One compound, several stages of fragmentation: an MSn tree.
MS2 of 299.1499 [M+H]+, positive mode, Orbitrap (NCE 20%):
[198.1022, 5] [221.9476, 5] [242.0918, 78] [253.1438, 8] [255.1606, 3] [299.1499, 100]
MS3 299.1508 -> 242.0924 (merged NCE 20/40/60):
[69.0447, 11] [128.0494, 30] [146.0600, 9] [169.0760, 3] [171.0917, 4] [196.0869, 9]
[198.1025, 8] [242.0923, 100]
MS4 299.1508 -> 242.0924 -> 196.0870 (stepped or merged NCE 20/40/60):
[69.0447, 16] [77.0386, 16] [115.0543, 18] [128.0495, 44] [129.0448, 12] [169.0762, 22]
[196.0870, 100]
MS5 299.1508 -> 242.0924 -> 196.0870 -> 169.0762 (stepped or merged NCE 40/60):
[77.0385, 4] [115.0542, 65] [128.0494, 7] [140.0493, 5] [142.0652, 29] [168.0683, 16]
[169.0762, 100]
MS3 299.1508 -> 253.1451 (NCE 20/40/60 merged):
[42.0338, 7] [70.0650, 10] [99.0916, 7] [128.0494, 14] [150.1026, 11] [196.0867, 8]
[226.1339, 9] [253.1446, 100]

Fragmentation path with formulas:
C16H19N4O2+ -(C3H7N)-> C13H12N3O2+ -(CH2O2)-> C12H10N3+ -(CHN)-> C11H9N2+
C16H19N4O2+ -(CH2O2)-> C15H17N4+
Write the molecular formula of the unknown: C16H18N4O2. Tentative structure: CN1CCN(c2nc(C(=O)O)cc(-c3ccccc3)n2)CC1.
